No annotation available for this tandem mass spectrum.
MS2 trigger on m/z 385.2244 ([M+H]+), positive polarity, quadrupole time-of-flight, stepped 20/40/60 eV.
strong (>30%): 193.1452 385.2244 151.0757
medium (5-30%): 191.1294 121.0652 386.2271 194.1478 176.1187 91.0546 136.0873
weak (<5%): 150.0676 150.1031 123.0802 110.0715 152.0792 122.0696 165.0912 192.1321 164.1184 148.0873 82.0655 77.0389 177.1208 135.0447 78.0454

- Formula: C21H28N4O3
- Which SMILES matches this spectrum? COc1ccc(OC)c(CCC(=O)N2CCC(c3n[nH]c(C4CC4)n3)CC2)c1
